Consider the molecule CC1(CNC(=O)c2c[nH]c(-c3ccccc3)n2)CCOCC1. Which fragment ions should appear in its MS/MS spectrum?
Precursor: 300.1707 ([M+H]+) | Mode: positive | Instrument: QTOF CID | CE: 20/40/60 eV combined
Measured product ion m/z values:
Faint (0-5%) at m/z 170.0721; 128.0501; 200.0826; 130.1231; 189.0666; 89.0388; 113.0967.
Moderate (5-30%) at m/z 143.0610.
Intense (30-100%) at m/z 171.0564; 300.1717; 116.0498.
